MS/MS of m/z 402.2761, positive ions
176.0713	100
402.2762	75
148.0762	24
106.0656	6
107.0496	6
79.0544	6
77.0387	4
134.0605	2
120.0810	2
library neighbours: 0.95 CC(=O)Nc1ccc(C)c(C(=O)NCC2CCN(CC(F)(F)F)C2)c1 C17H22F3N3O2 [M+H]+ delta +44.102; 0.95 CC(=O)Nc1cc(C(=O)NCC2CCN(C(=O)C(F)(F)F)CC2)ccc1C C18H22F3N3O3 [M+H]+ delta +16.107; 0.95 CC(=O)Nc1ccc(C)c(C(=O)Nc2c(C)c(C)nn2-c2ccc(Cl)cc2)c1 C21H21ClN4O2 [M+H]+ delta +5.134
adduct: [M+H]+
candidate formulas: C21H40NO4P (-1.7 ppm), C23H35N3O3 (+2.4 ppm), C18H33F2N7O (-6.6 ppm), C19H31N9O (+9.1 ppm), C15H36FN5O6 (+9.6 ppm); 31 CHNOPSFCl formulas within 10 ppm
formula: C23H35N3O3
precursor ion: C23H36N3O3+
fragments: 176.0713 C10H10NO2+, 148.0762 C9H10NO+, 107.0496 C7H7O+, 106.0656 C7H8N+, 79.0544 C6H7+, 77.0387 C6H5+
diagnostic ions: 77.0387 = phenyl
groups: amide; tertiary amine; benzene ring; piperidine; morpholine
smiles: CC(=O)Nc1cc(C(=O)N2CCC(CCN3CC(C)OC(C)C3)CC2)ccc1C
instrument: Bruker timsTOF Pro 2
collision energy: stepped 20/40/60 eV
ccs: 197.2
